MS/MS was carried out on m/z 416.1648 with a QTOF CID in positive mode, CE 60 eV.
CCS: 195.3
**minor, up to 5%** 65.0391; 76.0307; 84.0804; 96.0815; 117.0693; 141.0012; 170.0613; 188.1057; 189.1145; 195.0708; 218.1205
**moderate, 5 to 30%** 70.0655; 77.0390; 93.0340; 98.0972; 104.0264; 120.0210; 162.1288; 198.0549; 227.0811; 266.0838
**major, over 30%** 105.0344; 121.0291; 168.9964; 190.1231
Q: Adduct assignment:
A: [M+H]+
Q: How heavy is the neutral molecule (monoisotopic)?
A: 415.1566
Q: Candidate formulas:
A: C13H27ClFN7O3S (+1.6 ppm), C21H25N3O4S (+2.3 ppm), C9H26ClF3N9O2P (-3.0 ppm), C11H27ClN9O4P (-8.9 ppm); 144 CHNOPSFCl formulas within 10 ppm
Q: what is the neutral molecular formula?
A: C21H25N3O4S
Q: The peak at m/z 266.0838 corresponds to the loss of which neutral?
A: C8H10N2O
Q: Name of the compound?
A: 4-[3-(azepane-1-sulfonyl)benzamido]-N-methylbenzamide
Q: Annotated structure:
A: CNC(=O)c1ccc(NC(=O)c2cccc(S(=O)(=O)N3CCCCCC3)c2)cc1
